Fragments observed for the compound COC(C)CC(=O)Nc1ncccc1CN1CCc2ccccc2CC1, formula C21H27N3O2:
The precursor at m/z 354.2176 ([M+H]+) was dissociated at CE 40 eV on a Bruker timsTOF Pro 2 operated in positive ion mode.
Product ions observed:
80.0500 7 C5H6N+
92.0501 4 C6H6N+
107.0607 100 C6H7N2+
109.0766 18 C6H9N2+
119.0860 3 C9H11+
133.0401 12 C7H5N2O+
133.0767 7 C8H9N2+
135.0551 2 C7H7N2O+
146.0964 3 C10H12N+
147.0555 9 C8H7N2O+
147.0922 7 C9H11N2+
148.1124 45 C10H14N+
149.0713 91 C8H9N2O+
160.1124 3 C11H14N+
175.0870 48 C10H11N2O+
207.1132 24 C11H15N2O2+
209.1294 2 C11H17N2O2+
254.1654 8 C16H20N3+
CCS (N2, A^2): 187.6
